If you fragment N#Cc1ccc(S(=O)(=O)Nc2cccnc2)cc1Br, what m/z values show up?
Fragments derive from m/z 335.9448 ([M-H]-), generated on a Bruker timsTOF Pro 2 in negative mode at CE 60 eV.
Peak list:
| m/z | rel. int. | ion |
|---|---|---|
| 78.918 | 100 | Br- |
| 91.028 | 9 | C5H3N2- |
| 92.036 | 2 | C5H4N2- |
| 93.045 | 34 | C5H5N2- |
| 116.014 | 2 |  |
| 190.040 | 3 |  |
